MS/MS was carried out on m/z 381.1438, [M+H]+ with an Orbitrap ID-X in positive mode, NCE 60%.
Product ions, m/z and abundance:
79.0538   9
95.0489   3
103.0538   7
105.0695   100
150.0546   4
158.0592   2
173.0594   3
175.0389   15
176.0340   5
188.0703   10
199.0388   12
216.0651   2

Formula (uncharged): C21H20N2O5
Interpret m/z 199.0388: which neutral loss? C9H14N2O2
In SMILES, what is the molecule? O=C(OCCc1ccccc1)C1=C(C)NC(=O)NC1c1ccc2c(c1)OCO2
